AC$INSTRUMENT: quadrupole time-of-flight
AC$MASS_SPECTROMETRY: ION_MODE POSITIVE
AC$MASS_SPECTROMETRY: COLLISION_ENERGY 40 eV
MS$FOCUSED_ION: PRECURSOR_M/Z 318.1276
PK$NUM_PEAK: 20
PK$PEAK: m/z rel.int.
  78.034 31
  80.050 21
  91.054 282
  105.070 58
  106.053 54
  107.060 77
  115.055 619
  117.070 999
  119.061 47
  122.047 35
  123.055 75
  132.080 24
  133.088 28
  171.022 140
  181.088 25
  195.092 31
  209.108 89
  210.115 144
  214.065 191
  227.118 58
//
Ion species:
[M+H]+
Formula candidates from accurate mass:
C16H19N3O2S (+1.7 ppm), C21H16FNO (-4.0 ppm), C8H18ClF2N7O2 (+7.8 ppm); 48 CHNOPSFCl formulas within 10 ppm
Which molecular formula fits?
C16H19N3O2S
Assign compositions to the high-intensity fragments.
214.065 C8H12N3O2S+; 210.115 C14H14N2+; 117.070 C9H9+; 115.055 C9H7+; 91.054 C7H7+
Diagnostic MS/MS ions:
91.054 = benzyl/tropylium
Predicted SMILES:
CN(C)S(=O)(=O)c1ccc(NCC2Cc3ccccc32)nc1
